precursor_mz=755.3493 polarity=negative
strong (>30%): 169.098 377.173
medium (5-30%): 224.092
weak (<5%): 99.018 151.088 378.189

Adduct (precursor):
[2M-H]-
So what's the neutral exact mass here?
378.1791
Anyone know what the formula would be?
C19H26N2O6
Q: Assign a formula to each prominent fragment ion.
377.173 C19H25N2O6-, 224.092 C11H14NO4-, 169.098 C8H13N2O2-, 151.088 C8H11N2O-
How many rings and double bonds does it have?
8
Assigned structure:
COc1ccc(C(CC(=O)O)NC(=O)CN2CCCCCC2=O)cc1OC
Instrument:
Bruker timsTOF Pro 2
Which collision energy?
60 eV
Collision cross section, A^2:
264.2
